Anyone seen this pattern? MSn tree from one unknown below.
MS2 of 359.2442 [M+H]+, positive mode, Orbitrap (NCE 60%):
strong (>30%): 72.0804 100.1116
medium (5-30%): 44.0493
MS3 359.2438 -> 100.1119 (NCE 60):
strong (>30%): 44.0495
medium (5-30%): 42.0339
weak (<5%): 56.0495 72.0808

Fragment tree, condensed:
C20H31N4O2+ -(C14H17N3O2)-> C6H14N+
{"formula": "C20H30N4O2", "smiles": "c1cc(C=CC(=O)NO)cc2nc(CCCC)n(CCN(CC)CC)c12", "name": "Pracinostat"}
